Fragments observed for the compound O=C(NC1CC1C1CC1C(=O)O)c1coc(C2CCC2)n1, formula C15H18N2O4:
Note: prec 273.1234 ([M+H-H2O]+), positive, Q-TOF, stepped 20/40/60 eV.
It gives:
Faint, <5%: 122.024; 167.081. Moderate, 5-30%: 67.055; 77.039; 79.054; 94.066; 107.049; 122.061; 231.113; 255.113; 273.123. Intense, >30%: 150.055.
CCS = 162.0
